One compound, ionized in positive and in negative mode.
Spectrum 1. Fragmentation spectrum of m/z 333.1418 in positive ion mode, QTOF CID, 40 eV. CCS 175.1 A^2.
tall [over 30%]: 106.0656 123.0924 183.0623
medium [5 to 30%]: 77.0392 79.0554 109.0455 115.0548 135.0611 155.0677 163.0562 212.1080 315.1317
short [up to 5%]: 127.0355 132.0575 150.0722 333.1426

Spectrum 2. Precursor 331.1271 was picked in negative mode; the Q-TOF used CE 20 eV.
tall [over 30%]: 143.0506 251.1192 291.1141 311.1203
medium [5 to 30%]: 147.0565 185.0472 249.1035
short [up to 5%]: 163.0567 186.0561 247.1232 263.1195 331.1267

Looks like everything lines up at 332.1345 from 333.1418 as [M+H]+; 332.1344 from 331.1271 as [M-H]- neutral.
- Write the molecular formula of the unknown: C18H18F2N2O2
- Which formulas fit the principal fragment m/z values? from the [M+H]+ precursor, 315.1317 C18H17F2N2O+, 183.0623 C10H9F2O+, 155.0677 C9H9F2+, 115.0548 C9H7+, 106.0656 C7H8N+
- Tentative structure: Cc1ccnc(CNC(=O)C2Cc3ccccc3OC2C(F)F)c1
